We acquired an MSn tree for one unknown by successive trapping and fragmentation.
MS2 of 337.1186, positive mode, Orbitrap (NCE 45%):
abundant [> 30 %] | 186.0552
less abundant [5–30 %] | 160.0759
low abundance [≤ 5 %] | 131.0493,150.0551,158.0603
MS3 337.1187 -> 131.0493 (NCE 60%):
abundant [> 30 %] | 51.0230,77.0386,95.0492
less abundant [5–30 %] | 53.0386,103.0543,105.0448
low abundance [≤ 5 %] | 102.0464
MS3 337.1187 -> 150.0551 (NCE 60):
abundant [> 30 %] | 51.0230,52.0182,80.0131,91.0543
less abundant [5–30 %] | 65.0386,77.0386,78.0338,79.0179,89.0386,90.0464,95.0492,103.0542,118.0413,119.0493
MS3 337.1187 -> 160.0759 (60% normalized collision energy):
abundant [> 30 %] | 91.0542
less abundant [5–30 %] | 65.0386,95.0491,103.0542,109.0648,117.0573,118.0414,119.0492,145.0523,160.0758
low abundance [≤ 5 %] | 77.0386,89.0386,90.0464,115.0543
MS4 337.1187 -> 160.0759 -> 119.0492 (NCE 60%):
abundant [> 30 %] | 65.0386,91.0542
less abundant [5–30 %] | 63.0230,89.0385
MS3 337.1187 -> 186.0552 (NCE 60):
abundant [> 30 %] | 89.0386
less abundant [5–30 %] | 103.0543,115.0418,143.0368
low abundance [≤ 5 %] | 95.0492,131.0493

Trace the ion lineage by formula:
C19H17N2O4+ -(C11H9NO2)-> C8H8NO2+
C19H17N2O4+ -(C9H7NO3)-> C10H10NO+ -(C2H3N)-> C8H7O+
C19H17N2O4+ -(C8H9NO2)-> C11H8NO2+
The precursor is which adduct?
[M+H]+
Formula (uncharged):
C19H16N2O4
SMILES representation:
Cn1cc(C(=O)Nc2ccc3c(c2)OCCO3)c2ccccc2c1=O
Proper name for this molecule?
CeMMEC1
